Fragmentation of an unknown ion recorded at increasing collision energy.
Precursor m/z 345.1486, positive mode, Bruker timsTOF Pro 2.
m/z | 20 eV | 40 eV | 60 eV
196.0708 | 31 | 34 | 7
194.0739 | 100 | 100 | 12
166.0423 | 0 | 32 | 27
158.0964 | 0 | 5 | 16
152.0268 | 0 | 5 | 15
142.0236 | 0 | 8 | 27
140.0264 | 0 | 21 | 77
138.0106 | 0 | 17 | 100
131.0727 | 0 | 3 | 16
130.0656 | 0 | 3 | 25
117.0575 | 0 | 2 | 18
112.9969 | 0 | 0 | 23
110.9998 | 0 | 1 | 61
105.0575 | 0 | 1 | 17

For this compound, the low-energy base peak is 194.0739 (C11H13ClN+) and the high-energy base peak is 138.0106 (C7H5ClN+).
adduct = [M+H]+
formula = C18H21ClN4O
smiles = Cc1cnc(C(=O)N(C)C2CCN(c3ccc(Cl)cc3)CC2)cn1
name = N-[1-(4-chlorophenyl)piperidin-4-yl]-N,5-dimethylpyrazine-2-carboxamide
